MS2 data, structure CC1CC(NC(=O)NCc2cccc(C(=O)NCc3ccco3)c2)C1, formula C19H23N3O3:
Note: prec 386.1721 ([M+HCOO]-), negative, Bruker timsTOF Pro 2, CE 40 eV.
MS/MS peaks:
147.0561 / 0.09
149.0705 / 0.19
175.0508 / 0.28
200.0664 / 0.08
200.0699 / 0.22
227.0825 / 0.24
227.0861 / 0.10
227.0935 / 0.04
228.1025 / 0.12
229.0931 / 0.16
229.1032 / 0.37
255.0770 / 1.00
340.1675 / 0.13
340.1741 / 0.06
Collision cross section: 197.0
